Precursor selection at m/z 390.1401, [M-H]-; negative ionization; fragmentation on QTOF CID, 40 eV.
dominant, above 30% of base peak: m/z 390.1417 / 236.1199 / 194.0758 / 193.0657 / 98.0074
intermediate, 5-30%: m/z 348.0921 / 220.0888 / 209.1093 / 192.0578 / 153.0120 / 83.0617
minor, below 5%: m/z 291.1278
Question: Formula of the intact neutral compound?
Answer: C21H21N5OS
Question: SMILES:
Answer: Cc1csc(CNC(=O)c2cc(-c3ccccc3)nc3c2cnn3C(C)C)n1
